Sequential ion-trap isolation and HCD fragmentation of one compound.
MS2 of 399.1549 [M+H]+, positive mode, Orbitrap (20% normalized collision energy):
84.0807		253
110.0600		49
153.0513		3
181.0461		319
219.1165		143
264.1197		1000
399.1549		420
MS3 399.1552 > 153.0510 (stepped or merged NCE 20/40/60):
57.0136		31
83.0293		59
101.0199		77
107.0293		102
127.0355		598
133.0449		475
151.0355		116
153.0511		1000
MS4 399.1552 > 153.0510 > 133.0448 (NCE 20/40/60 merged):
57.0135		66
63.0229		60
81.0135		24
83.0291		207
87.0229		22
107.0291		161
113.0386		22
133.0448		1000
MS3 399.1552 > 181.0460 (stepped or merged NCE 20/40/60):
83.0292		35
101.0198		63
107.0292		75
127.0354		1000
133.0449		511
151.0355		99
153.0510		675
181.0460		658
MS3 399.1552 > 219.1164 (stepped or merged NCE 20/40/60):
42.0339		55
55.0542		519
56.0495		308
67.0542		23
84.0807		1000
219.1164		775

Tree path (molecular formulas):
C19H25F2N2O3S+ -(C10H18N2O3S)-> C9H7F2+ -(FH)-> C9H6F+
C19H25F2N2O3S+ -(C9H18N2O2S)-> C10H7F2O+
C19H25F2N2O3S+ -(C10H6F2O)-> C9H19N2O2S+
1. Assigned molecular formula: C19H24F2N2O3S
2. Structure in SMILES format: C1CS(=O)(=O)CCN1C1CCN(C(=O)C2CC2c2c(F)cccc2F)CC1
